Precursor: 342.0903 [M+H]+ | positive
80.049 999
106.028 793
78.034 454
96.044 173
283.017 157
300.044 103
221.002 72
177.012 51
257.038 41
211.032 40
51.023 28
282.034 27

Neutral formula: C17H15N3O3S
Which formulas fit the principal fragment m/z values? 300.044 C14H10N3O3S+, 283.017 C14H7N2O3S+, 106.028 C6H4NO+, 80.049 C5H6N+, 78.034 C5H4N+
Assigned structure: N(C(=O)c1cccnc1)c1nc2ccc(C(=O)OC(C)C)cc2s1
MS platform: Orbitrap ID-X
CE: NCE 60%
